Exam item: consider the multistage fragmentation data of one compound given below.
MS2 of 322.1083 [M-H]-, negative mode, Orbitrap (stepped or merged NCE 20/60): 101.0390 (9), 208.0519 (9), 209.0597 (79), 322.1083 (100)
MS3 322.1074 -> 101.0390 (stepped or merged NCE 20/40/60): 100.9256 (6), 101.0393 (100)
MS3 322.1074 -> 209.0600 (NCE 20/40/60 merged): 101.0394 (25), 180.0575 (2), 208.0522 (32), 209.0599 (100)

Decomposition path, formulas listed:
C19H16NO4- -(C5H7NO2)-> C14H9O2-
- Based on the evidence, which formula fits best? C19H17NO4
- What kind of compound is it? Phenylpropanoids and polyketides > 2-arylbenzofuran flavonoids
- SMILES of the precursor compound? O=C(c1c(-c2ccccc2)oc2ccc(O)cc12)N1CCOCC1
